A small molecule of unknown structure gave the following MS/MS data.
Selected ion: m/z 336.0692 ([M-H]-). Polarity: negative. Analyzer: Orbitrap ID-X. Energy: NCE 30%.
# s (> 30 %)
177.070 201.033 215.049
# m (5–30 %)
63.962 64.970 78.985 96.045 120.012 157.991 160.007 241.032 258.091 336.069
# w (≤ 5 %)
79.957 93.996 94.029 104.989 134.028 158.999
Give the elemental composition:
C11H19N3O5S2
Best-matching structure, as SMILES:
C1CN(S(=O)(=O)Cc2cc(C)no2)CC(C)N1S(C)(=O)=O
